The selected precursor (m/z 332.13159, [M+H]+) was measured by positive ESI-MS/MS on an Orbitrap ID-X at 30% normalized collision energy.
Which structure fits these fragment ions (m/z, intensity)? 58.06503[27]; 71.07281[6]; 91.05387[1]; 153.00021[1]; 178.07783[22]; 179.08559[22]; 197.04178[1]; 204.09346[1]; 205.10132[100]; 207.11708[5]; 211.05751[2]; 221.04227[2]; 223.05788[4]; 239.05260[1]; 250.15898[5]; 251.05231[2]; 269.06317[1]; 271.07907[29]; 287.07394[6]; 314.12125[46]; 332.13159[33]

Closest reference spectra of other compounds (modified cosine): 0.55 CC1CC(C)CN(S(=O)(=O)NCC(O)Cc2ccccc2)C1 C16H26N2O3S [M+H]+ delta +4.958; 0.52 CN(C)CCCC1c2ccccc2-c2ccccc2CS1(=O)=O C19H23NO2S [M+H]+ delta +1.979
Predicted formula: C18H21NO3S
Compound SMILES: CN(C)CCC1c2ccccc2C(O)c2ccccc2S1(=O)=O
